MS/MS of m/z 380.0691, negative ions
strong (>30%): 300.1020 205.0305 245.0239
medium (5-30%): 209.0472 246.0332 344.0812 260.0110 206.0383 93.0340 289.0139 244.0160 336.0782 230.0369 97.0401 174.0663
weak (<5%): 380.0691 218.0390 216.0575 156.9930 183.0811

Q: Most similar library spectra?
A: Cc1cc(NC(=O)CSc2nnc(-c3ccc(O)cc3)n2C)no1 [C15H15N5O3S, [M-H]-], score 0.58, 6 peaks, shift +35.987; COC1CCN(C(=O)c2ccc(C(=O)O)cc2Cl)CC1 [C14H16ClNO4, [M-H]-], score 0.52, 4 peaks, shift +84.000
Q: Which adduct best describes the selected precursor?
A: [M-H]-
Q: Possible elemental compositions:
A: C21H16ClNO4 (-1.1 ppm), C12H20N3O7PS (+1.1 ppm), C12H22Cl2FNO7 (+1.7 ppm), C14H16ClN7O2S (-2.9 ppm), C22H11N3O4 (+3.7 ppm); 77 CHNOPSFCl formulas within 5 ppm
Q: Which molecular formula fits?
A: C21H16ClNO4
Q: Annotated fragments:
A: 300.1020 C20H14NO2-, 260.0110 C13H7ClNO3-, 246.0332 C13H9ClNO2-, 209.0472 C13H7NO2-, 93.0340 C6H5O-
Q: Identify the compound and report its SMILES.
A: O=C(Nc1ccc(Cl)c(C(=O)O)c1)c1ccc(OCc2ccccc2)cc1
Q: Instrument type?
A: Orbitrap ID-X
Q: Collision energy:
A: NCE 30
